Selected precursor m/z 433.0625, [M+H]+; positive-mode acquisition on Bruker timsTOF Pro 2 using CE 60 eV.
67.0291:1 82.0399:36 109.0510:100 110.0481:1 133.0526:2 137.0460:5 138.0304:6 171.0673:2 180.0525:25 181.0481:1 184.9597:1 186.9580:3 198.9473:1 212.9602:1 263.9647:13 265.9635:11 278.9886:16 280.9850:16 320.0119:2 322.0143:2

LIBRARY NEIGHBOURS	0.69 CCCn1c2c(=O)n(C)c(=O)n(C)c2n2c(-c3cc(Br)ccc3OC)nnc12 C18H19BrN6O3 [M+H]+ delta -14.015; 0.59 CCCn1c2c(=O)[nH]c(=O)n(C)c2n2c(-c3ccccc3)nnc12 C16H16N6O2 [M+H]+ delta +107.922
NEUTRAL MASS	432.0546
FORMULA	C17H17BrN6O3
SMILES	COc1ccc(Br)cc1-c1nnc2n(C(C)C)c3c(=O)[nH]c(=O)n(C)c3n12
